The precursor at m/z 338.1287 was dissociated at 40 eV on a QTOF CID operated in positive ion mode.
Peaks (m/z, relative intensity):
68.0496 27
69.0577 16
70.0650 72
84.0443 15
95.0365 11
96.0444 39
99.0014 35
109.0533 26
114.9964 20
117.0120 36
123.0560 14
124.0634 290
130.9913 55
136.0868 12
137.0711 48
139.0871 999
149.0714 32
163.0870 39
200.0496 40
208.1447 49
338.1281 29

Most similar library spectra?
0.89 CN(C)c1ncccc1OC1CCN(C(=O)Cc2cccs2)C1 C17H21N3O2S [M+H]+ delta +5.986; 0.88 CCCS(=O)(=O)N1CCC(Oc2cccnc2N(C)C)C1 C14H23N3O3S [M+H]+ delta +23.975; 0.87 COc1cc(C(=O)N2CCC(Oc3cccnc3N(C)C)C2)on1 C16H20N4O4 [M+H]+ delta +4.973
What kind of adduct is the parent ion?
[M+H]+
Anyone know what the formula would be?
C14H19N5O3S
Structure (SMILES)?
O=S(=O)(c1c[nH]cn1)N1CCC(Oc2cccnc2N(C)C)C1
Proper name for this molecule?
3-{[(3S)-1-(1H-imidazole-4-sulfonyl)pyrrolidin-3-yl]oxy}-N,N-dimethylpyridin-2-amine
